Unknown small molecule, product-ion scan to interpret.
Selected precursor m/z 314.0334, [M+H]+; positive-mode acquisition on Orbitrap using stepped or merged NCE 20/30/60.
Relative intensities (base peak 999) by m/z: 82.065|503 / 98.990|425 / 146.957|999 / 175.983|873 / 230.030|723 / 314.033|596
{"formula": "C13H15NO2S3", "groups": "sulfonamide; piperidine; thiophene", "smiles": "C1CN(S(=O)(=O)c2cccs2)CCC1c1cccs1"}
